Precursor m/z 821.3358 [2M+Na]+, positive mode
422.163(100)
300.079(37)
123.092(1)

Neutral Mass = 399.1729
Formula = C20H25N5O2S
Smiles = Cc1nn(C)cc1C(C)NC(=O)CCn1cnc2sc3c(c2c1=O)CCCC3
Instrument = Bruker timsTOF Pro 2
Collision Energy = 60 eV
Ccs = 274.8
